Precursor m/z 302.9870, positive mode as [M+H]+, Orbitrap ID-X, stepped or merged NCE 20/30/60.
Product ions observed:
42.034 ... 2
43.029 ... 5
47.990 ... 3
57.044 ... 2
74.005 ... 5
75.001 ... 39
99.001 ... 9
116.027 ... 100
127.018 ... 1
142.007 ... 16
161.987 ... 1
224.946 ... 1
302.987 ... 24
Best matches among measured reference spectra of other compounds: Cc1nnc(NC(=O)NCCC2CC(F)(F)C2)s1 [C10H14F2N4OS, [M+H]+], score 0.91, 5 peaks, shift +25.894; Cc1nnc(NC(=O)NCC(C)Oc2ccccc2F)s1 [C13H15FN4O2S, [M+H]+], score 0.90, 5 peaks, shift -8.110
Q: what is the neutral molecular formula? C10H8Cl2N4OS
Give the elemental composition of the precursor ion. C10H9Cl2N4OS+
Major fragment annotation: 142.007 C4H4N3OS+, 116.027 C3H6N3S+, 99.001 C3H3N2S+, 43.029 CH3N2+
Index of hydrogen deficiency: 8
Annotation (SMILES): Cc1nnc(NC(=O)Nc2ccc(Cl)c(Cl)c2)s1
